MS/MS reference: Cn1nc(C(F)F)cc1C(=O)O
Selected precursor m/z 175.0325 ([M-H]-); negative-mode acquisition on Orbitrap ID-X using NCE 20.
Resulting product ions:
54.0345   10
76.0000   95
131.0424   100 (C5H5F2N2-)
175.0324   9 (C6H5F2N2O2-)
